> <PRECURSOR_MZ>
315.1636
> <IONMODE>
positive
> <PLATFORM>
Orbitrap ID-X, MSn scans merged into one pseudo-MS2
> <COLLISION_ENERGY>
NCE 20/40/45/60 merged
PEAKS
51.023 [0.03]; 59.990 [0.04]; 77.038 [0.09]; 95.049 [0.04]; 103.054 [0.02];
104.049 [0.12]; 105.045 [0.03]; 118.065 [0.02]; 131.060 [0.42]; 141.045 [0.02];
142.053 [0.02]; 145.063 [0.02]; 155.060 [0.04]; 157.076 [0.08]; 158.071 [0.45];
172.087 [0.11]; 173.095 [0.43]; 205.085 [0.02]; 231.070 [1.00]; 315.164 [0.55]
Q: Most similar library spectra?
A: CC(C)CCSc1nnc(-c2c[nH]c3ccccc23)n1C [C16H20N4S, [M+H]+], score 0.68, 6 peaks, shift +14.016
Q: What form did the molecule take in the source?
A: [M+H]+
Q: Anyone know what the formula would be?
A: C17H22N4S
Q: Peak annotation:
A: 231.070 C11H11N4S+, 77.038 C6H5+
Q: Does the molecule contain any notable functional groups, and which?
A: thioether; benzene ring; indole
Q: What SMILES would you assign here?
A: C(C)CCCCSc1nnc2c(n1)[nH]c1ccc(CC)cc12
Q: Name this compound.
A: 8-ethyl-3-(hexylsulfanyl)-5H-[1,2,4]triazino[5,6-b]indole
